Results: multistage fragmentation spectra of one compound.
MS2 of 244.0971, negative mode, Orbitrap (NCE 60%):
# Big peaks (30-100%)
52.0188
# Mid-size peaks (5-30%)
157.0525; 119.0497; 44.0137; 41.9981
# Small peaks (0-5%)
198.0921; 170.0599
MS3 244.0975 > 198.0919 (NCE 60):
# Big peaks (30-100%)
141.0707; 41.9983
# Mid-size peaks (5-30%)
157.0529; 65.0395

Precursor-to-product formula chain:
C14H14NO3- -(CH2O2)-> C13H12NO-
{"adduct": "[M-H]-", "formula": "C14H15NO3", "smiles": "O=C(O)C1C2CCC(C2)N1C(=O)c1ccccc1"}
